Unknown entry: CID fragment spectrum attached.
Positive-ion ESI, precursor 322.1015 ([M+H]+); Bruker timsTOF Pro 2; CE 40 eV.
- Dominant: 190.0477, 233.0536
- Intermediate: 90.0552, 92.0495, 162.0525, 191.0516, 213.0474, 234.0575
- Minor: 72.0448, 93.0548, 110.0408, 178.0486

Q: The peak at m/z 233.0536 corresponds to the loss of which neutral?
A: C3H7NO2
Q: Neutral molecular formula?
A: C12H14F3N3O4
Q: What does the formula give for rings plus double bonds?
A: 6
Q: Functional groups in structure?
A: carboxylic acid; urea; pyridine; trifluoromethyl
Q: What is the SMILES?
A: O=C(O)CCNC(=O)NCc1cccnc1OCC(F)(F)F
